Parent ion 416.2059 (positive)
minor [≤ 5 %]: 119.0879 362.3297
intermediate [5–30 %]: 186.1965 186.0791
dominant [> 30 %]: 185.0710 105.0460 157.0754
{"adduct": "[M+Na]+", "neutral_mass": "393.2165", "formula": "C22H27N5O2", "precursor_ion": "C22H27N5NaO2+", "fragments": "185.0710 C11H9N2O+; 157.0754 C10H9N2+; 105.0460 C6H5N2+", "smiles": "o1nc(C2CCCCCN2C(=O)c2nc(C3CC3)n3ccccc23)nc1C(C)C", "name": "1-{3-cyclopropylimidazo[1,5-a]pyridine-1-carbonyl}-2-[5-(propan-2-yl)-1,2,4-oxadiazol-3-yl]azepane", "instrument": "Bruker timsTOF Pro 2", "collision_energy": "60 eV", "ccs": "207.1"}
